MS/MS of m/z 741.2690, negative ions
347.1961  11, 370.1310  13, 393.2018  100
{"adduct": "[2M-H]-", "neutral_mass": "371.1382", "formula": "C21H17N5O2", "fragments": "370.1310 C21H16N5O2-", "rdbe": "16", "instrument": "Bruker timsTOF Pro 2", "collision_energy": "20/40/60 eV combined", "ccs": "270.4"}
